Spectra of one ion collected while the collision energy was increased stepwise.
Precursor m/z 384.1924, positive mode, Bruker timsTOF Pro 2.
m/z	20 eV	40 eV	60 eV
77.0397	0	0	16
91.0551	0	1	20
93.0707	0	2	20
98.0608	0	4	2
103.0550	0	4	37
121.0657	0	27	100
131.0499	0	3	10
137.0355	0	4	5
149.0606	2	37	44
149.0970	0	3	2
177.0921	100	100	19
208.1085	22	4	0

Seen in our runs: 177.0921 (C11H13O2+) tops the low-energy scan, 121.0657 (C8H9O+) tops the high-energy scan.
Adduct: [M+H]+
Fragments: 208.1085 C10H14N3O2+; 177.0921 C11H13O2+; 149.0606 C9H9O2+; 131.0499 C9H7O+; 121.0657 C8H9O+; 103.0550 C8H7+; 93.0707 C7H9+; 91.0551 C7H7+
Formula: C21H25N3O4
Smiles: CCOc1ccc2c(c1)C(NC(=O)c1c[nH]c(C(=O)N3CCCC3)c1)CCO2
Name: N-(6-ethoxy-3,4-dihydro-2H-1-benzopyran-4-yl)-5-(pyrrolidine-1-carbonyl)-1H-pyrrole-3-carboxamide
